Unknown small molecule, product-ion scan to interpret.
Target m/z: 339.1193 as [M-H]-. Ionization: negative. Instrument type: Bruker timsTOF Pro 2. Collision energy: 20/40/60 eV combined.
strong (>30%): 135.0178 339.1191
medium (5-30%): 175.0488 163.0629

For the [M-H]- case the neutral comes to 339.1193 + 1.0073 = 340.1266 Da.
Elemental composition C14H15F3N6O (+1.9 ppm, RDBE 9), picked from 68 formulas within 10 ppm.
Taking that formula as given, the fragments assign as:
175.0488 C7H6F3N2-, loss of C7H8N4O
163.0629 C7H7N4O-, loss of C7H7F3N2
135.0178 C4H2F3N2-, loss of C10H12N4O
Pieces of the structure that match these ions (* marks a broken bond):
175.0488 *c1cc(C(F)(F)F)nn1C1CC1
163.0629 *C(=O)NCC1(n2cncn2)CC1
135.0178 *c1cc(C(F)(F)F)nn1*
Identified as 1-cyclopropyl-N-{[1-(1H-1,2,4-triazol-1-yl)cyclopropyl]methyl}-3-(trifluoromethyl)-1H-pyrazole-5-carboxamide (C14H15F3N6O); SMILES: O=C(NCC1(n2cncn2)CC1)c1cc(C(F)(F)F)nn1C1CC1
